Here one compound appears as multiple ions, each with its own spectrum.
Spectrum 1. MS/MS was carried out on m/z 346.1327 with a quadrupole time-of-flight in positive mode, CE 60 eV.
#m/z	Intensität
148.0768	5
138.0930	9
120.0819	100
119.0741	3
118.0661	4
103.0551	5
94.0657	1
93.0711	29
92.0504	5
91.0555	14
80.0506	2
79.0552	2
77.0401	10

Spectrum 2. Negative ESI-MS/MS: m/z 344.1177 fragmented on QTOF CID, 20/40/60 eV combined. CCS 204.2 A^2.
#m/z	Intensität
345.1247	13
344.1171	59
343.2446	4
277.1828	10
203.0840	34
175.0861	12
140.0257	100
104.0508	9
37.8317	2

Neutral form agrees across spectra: 345.1254 from 346.1327 as [M+H]+; 345.1250 from 344.1177 as [M-H]-.
Question: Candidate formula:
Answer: C18H20ClN3O2
Question: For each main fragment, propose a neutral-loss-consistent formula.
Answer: from the [M+H]+ precursor, 120.0819 C8H10N+; 103.0551 C8H7+; 93.0711 C7H9+; 91.0555 C7H7+; 77.0401 C6H5+
Question: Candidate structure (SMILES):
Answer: Cc1ccc(NC(=O)CNC(=O)c2ccc(C(C)C)cn2)c(Cl)c1
